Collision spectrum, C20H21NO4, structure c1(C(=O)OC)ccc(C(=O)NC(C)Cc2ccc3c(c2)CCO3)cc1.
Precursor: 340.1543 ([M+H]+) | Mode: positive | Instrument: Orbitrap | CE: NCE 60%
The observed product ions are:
strong, 30-100%: 133.0646 [C9H9O+] | medium, 5-30%: 105.0696 [C8H9+]	161.0961 [C11H13O+] | weak, 0-5%: 91.0539 [C7H7+]	107.0489 [C7H7O+]	119.0489 [C8H7O+]	120.0567 [C8H8O+]	121.0646 [C8H9O+]	146.0724 [C10H10O+]	163.0387 [C9H7O3+]
